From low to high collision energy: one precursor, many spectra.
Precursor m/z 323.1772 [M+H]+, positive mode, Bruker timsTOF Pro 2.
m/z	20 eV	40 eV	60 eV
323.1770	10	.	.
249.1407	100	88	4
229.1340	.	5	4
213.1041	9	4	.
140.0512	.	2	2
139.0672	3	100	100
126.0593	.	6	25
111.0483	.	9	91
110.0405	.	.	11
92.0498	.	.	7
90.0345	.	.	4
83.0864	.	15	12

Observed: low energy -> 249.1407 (C14H18FN2O+) base peak; high energy -> 139.0672 (C7H8FN2+) base peak.
fragments	249.1407 C14H18FN2O+, 139.0672 C7H8FN2+, 126.0593 C6H7FN2+, 111.0483 C6H6FN+, 110.0405 C6H5FN+, 83.0864 C6H11+
formula	C17H23FN2O3
smiles	CCOC(=O)CNc1ccc(F)c(NC(=O)C2CCCCC2)c1
